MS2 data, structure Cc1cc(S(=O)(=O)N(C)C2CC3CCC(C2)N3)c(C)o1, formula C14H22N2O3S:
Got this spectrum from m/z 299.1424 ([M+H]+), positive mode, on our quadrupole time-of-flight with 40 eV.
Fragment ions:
strong (>30%): 84.081 [C5H10N+] 67.055 [C5H7+]
medium (5-30%): 159.012 [C6H7O3S+] 111.045
weak (<5%): 65.039 [C5H5+] 82.066 [C5H8N+] 95.050 [C6H7O+] 91.055 [C7H7+] 108.082 [C7H10N+]
CCS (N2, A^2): 172.7
